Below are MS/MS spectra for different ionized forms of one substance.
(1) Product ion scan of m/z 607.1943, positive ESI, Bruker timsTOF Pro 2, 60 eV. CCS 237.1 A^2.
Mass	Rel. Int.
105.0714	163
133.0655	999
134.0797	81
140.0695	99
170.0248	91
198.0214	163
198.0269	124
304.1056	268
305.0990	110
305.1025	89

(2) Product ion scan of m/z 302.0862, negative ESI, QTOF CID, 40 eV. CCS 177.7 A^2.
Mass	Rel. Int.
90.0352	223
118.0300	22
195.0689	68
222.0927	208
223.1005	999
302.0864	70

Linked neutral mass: 303.0935 from 607.1943 as [2M+H]+, 303.0935 from 302.0862 as [M-H]-
Formula	C16H17NO3S
Fragments	from the [2M+H]+ precursor, 198.0214 C8H8NO3S+
Smiles	CCc1ccc(C(=O)Nc2cccc(S(C)(=O)=O)c2)cc1
